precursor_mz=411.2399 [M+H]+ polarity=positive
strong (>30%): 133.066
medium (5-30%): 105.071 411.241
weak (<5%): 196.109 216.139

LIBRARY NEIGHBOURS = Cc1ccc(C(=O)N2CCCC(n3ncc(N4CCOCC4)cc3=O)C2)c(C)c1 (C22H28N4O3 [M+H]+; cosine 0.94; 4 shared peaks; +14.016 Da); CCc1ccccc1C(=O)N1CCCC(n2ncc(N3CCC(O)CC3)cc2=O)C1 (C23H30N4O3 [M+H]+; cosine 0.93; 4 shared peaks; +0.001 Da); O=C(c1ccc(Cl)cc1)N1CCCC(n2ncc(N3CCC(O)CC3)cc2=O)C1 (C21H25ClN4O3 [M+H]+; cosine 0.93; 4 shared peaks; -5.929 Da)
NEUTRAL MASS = 410.2318
FORMULA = C23H30N4O3
PRECURSOR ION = C23H31N4O3+
FRAGMENTS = 196.109 C9H14N3O2+; 133.066 C9H9O+; 105.071 C8H9+
SMILES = O=c1cc(N2CCC(O)CC2)cnn1C1CCCN(C(=O)c2cccc(C)c2C)C1
INSTRUMENT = Bruker timsTOF Pro 2
COLLISION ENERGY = 40 eV
CCS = 205.9
